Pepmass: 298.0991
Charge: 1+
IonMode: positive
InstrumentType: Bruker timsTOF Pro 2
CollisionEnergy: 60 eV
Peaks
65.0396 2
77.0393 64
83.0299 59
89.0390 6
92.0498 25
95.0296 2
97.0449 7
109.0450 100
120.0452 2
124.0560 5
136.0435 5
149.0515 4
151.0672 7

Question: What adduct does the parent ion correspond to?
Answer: [M+H]+
Question: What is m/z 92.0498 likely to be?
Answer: C6H6N+
Question: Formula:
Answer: C16H12FN3O2
Question: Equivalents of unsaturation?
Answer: 12
Question: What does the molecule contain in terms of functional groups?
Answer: amide, benzene ring, aryl fluoride
Question: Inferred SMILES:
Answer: Cc1ccc(-c2noc(C(=O)Nc3ccccc3)n2)cc1F
